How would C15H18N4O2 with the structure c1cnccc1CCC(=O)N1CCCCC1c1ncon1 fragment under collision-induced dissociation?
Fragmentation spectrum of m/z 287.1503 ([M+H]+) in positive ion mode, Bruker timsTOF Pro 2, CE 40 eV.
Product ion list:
dominant:
106.065 [C7H8N+] 84.081 [C5H10N+]
intermediate:
134.061 [C8H8NO+] 217.135 [C13H17N2O+]
